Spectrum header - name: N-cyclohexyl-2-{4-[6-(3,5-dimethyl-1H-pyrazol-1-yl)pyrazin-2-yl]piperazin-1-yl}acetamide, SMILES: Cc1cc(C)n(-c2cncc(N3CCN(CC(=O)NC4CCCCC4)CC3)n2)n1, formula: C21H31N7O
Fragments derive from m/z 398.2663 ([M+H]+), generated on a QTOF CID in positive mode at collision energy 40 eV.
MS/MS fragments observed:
398.2678:4; 271.1671:100; 256.1437:6; 242.1409:28; 230.1383:3; 228.1255:4;
216.1253:54; 214.1095:8; 190.1098:8; 175.0986:3; 82.0656:2
CCS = 197.5
